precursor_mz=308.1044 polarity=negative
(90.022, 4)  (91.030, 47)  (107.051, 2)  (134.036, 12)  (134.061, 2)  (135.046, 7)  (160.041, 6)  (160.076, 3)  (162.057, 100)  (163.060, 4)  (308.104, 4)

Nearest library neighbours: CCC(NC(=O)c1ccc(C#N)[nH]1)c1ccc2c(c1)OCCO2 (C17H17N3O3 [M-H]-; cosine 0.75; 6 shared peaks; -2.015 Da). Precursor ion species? [M-H]-. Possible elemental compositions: C17H15N3O3 (+1.1 ppm), C12H24ClN3S2 (+5.4 ppm), C10H12FN9O2 (+6.1 ppm), C11H17F2N3O5 (-6.3 ppm), C10H20FN5OS2 (+7.6 ppm); 40 CHNOPSFCl formulas within 10 ppm. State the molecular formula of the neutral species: C17H15N3O3. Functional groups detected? amide, nitrile, benzene ring. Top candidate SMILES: N#Cc1c[nH]c(C(=O)NC2CC2c2ccc3c(c2)OCCO3)c1. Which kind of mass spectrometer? Bruker timsTOF Pro 2. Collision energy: 40 eV. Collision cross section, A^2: 182.7.
